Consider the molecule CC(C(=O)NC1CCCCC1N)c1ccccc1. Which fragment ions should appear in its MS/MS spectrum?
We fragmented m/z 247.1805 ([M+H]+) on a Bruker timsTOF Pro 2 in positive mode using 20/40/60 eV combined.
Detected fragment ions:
strong (>30%): 98.097 [C6H12N+] 105.070 [C8H9+] 230.155 [C15H20NO+]
medium (5-30%): 77.039 [C6H5+] 79.054 [C6H7+] 81.070 [C6H9+] 103.055 [C8H7+] 150.092 [C9H12NO+] 247.181 [C15H23N2O+]
Collision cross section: 160.6
